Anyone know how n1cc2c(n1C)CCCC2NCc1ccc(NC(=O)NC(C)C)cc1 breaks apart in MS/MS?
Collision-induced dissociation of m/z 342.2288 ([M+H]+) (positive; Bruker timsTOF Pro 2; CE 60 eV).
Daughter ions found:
peak_mz	rel_int	ion
92.0577	25
93.0571	41	C6H7N+
106.0665	100	C7H8N+
135.0920	68	C8H11N2+
137.1088	21	C8H13N2+
